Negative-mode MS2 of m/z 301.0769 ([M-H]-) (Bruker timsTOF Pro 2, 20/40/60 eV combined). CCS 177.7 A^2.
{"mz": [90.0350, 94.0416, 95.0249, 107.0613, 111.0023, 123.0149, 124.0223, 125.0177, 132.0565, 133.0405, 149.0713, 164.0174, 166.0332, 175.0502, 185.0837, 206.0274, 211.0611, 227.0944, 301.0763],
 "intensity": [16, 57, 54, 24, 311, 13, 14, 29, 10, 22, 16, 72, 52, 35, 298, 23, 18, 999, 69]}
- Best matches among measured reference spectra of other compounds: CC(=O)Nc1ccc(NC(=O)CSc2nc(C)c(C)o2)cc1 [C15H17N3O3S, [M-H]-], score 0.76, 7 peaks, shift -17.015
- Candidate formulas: C14H14N4O2S (+1.4 ppm), C9H9F3N8O (-3.2 ppm), C12H21Cl2FO3 (-3.3 ppm), C10H22O6S2 (-5.3 ppm); 52 CHNOPSFCl formulas within 10 ppm
- what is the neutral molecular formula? C14H14N4O2S
- Fragment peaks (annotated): 175.0502 C9H7N2O2-; 166.0332 C8H8NOS-; 164.0174 C8H6NOS-; 111.0023 C4H3N2S-
- SMILES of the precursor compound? c1ccc(NC(=O)CSc2ncccn2)cc1NC(C)=O
